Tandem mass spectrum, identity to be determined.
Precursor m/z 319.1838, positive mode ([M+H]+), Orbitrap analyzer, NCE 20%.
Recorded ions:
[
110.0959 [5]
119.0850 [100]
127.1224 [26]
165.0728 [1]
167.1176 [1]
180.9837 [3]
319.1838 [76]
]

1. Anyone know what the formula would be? C18H26N2OS
2. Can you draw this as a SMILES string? Cc1cc(C)cc(CSCC(=O)NN=C2CCCCCC2)c1
